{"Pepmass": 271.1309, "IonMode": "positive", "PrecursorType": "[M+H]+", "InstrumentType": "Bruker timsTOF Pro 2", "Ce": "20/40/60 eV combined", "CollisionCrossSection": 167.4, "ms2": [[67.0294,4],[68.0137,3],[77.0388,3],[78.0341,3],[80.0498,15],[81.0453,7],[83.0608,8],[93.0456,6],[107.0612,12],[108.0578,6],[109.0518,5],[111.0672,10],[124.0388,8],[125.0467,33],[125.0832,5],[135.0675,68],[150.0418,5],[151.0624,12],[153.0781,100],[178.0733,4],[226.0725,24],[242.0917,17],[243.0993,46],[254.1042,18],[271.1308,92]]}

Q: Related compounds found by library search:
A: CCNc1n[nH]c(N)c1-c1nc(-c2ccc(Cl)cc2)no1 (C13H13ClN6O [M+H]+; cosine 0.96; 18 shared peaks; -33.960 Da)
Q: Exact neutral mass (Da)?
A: 270.1229
Q: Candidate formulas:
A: C13H14N6O (+2.6 ppm), C9H22N2O5S (-4.9 ppm), C12H24ClFOS (+5.9 ppm); 24 CHNOPSFCl formulas within 10 ppm
Q: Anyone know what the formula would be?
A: C13H14N6O
Q: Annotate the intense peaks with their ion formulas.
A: 254.1042 C13H12N5O+; 243.0993 C11H11N6O+; 242.0917 C11H10N6O+; 226.0725 C11H8N5O+; 111.0672 C4H7N4+
Q: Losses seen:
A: H3N (ammonia) to 254.1042; C2H4 (ethylene) to 243.0993; C2H7N (dimethylamine or ethylamine) to 226.0725
Q: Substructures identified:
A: benzene ring, pyrazole
Q: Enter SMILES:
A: c1cccc(-c2noc(-c3c(NCC)n[nH]c3N)n2)c1
Q: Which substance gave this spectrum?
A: N3-ethyl-4-(3-phenyl-1,2,4-oxadiazol-5-yl)-1H-pyrazole-3,5-diamine
